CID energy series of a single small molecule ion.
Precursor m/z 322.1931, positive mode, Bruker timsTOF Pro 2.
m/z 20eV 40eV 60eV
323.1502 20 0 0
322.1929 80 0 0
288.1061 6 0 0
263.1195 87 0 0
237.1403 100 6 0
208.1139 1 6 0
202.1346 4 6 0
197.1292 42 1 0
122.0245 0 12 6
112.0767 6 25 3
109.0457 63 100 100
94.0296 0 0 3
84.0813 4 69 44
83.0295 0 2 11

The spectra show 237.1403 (C13H18FN2O+) as the strongest signal at low energy, with 109.0457 (C7H6F+) taking its place at high energy.
{"adduct": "[M+H]+", "fragments": "263.1195 C14H16FN2O2+; 237.1403 C13H18FN2O+; 197.1292 C10H17N2O2+; 112.0767 C6H10NO+; 109.0457 C7H6F+; 84.0813 C5H10N+", "formula": "C17H24FN3O2", "smiles": "CC(C)NC(=O)N1CCCC(C(=O)NCc2ccccc2F)C1"}
